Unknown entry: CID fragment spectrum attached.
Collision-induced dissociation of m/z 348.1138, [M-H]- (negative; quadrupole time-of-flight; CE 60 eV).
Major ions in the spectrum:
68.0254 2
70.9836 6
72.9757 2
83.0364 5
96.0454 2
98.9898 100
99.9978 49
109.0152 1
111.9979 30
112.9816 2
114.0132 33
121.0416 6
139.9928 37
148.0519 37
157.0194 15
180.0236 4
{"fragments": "148.0519 C7H6N3O-, 139.9928 C4H2N3OS-, 114.0132 C3H4N3S-, 111.9979 C3H2N3S-, 99.9978 C2H2N3S-", "formula": "C15H19N5O3S", "rdbe": "9", "smiles": "n1(Cc2ccco2)cnnc1SCC(=O)NC(=O)NC1CCCC1"}
